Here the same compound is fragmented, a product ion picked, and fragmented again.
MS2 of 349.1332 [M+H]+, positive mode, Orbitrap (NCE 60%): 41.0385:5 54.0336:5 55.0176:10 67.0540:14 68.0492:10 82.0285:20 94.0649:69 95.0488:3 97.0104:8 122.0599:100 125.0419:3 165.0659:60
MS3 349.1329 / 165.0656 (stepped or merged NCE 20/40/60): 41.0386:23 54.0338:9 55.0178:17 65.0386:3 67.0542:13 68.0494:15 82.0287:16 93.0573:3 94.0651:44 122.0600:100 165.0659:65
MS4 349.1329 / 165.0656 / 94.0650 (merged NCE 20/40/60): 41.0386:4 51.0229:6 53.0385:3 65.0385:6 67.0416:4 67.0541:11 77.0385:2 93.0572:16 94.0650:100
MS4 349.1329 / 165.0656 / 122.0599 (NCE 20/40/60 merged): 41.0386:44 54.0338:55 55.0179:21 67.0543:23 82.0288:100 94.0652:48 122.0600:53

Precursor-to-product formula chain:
C16H21N4O3S+, minus C8H12N2OS gives C8H9N2O2+, minus CHNO gives C7H8NO+
{"formula": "C16H20N4O3S", "smiles": "C(NC(=O)NC(C)Cc1ccsc1)c1cn(C2CC2)c(=O)[nH]c1=O"}
